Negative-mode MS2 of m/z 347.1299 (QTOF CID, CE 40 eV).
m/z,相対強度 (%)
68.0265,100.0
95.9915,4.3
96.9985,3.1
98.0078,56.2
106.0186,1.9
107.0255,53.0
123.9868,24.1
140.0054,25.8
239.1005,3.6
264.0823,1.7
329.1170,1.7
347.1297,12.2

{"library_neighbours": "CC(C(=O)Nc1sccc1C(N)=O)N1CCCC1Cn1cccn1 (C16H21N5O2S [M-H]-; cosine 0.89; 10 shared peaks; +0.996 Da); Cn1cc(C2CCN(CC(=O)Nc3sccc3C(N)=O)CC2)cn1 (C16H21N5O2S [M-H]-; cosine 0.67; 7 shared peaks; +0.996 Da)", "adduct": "[M-H]-", "formula": "C15H20N6O2S", "groups": "amide, tertiary amine, pyrrolidine, thiophene", "smiles": "CC(C(=O)Nc1sccc1C(N)=O)N1CCCC1Cn1cncn1"}
